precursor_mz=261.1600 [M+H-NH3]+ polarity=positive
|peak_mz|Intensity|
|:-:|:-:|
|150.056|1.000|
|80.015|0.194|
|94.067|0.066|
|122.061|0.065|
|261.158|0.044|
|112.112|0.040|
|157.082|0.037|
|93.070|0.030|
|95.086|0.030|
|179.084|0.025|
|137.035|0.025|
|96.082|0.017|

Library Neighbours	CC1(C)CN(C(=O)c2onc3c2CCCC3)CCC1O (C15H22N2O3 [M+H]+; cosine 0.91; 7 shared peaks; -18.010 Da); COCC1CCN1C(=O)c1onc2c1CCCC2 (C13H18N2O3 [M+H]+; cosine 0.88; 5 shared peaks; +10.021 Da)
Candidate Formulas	C15H23N3O2 (+0.9 ppm), C8H23N9S (-1.6 ppm), C12H24FN3O3 (-3.2 ppm), C8H20FN9O (+6.5 ppm), C13H22F3N3 (+9.7 ppm); 8 CHNOPSFCl formulas within 10 ppm
Formula	C15H23N3O2
Precursor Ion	C15H21N2O2+
Fragments	150.056 C8H8NO2+, 94.067 C6H8N+, 80.015 C4H2NO+
Groups	amide; primary amine; piperidine
Smiles	CC(N)C1CCN(C(=O)c2onc3c2CCCC3)CC1
Instrument	Bruker timsTOF Pro 2
Collision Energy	40 eV
Ccs	160.0
